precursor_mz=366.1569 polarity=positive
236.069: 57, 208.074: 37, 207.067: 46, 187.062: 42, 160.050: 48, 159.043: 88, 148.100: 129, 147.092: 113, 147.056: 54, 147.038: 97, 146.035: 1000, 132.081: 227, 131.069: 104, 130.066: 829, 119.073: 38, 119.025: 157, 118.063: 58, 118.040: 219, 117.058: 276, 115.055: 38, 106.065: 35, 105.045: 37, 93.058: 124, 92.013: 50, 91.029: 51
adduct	[M+H]+
neutral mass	365.1488
candidate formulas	C19H19N5O3 (+2.3 ppm), C12H27F3N3O2PS (-4.8 ppm), C16H23N5O3S (-6.9 ppm), C19H24FNO3S (+9.7 ppm); 70 CHNOPSFCl formulas within 10 ppm
formula	C19H19N5O3
rdbe	13
smiles	CCOC(=O)c1cnn2c(C(=O)N3CCCC3c3ccncc3)ccnc12
name	ethyl 7-[2-(pyridin-4-yl)pyrrolidine-1-carbonyl]pyrazolo[1,5-a]pyrimidine-3-carboxylate
instrument	Bruker timsTOF Pro 2
collision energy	60 eV
ccs	196.1
